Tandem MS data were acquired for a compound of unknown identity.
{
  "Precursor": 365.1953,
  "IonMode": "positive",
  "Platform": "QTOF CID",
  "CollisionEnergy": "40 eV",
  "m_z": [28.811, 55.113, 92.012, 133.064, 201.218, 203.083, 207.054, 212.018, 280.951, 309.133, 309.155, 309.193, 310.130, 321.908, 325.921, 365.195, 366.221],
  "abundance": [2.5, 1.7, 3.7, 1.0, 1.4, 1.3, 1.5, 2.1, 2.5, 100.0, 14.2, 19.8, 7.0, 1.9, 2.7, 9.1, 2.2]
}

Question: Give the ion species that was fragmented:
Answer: [M+Na]+
Question: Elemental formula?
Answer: C19H26N4O2
Question: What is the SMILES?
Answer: CCCOc1ccc2c(c1)CCN(C(=O)c1cn(C(C)(C)C)nn1)C2
